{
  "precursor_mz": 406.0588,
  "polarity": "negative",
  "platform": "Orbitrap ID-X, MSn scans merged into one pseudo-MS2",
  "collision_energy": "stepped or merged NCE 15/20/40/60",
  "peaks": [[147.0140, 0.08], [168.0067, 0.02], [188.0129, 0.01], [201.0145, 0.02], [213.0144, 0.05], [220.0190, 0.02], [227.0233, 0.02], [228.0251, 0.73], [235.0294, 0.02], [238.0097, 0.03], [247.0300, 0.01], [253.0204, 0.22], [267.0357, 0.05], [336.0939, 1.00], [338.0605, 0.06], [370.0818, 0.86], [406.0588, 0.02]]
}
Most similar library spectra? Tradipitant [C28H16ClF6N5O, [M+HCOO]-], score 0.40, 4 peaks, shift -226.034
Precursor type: [M+Cl]-
What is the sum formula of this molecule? C14H15F6N3S
Identify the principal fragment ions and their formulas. 370.0818 C14H14F6N3S-, 228.0251 C8H4F6N-, 213.0144 C8H3F6-
Neutral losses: ClH (hydrogen chloride) to 370.0818
Translate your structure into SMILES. FC(F)(F)c1cc(NC(=S)NCC2CCCN2)cc(C(F)(F)F)c1
